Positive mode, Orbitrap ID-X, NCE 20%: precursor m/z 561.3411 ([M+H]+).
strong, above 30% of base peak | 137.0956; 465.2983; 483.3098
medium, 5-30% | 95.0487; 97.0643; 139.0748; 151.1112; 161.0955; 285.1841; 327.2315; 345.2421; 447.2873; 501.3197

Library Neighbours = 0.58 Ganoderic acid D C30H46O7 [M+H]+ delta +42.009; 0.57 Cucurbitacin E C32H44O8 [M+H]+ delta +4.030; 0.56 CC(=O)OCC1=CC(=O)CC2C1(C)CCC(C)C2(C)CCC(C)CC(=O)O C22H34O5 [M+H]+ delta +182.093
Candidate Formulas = C32H48O8 (-2.0 ppm), C25H53O11P (+2.3 ppm), C23H50F2N6O3S2 (-2.8 ppm), C20H48N8O8S (+4.0 ppm); 110 CHNOPSFCl formulas within 5 ppm
Formula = C32H48O8
Fragments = 483.3098 C30H43O5+, 465.2983 C30H41O4+, 327.2315 C22H31O2+, 139.0748 C8H11O2+, 137.0956 C9H13O+
Rdbe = 9
Class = Lipids and lipid-like molecules > Steroids and steroid derivatives
Smiles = C12(C)C(=O)CC3(C)C(C(C)(O)C(=O)C=CC(C)(C)OC(C)=O)C(O)CC3(C)C1CC=C1C2CC(O)C(O)C1(C)C
Name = CUCURBITACIN Q1
